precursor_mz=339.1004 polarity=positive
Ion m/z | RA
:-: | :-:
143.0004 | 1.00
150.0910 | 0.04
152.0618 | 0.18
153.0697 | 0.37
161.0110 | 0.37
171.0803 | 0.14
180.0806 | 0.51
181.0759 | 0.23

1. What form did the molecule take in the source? [M+H]+
2. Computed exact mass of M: 338.0934
3. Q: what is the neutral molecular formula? C18H15ClN4O
4. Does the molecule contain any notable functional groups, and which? amide; benzene ring; pyrazole; aryl chloride
5. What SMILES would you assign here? Cn1cc(Cl)c(C(=O)NN=Cc2ccc3c4c(cccc24)CC3)n1
6. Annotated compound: 4-chloro-N'-(1,2-dihydro-5-acenaphthylenylmethylene)-1-methyl-1H-pyrazole-3-carbohydrazide
7. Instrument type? Orbitrap ID-X
8. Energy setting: NCE 60%
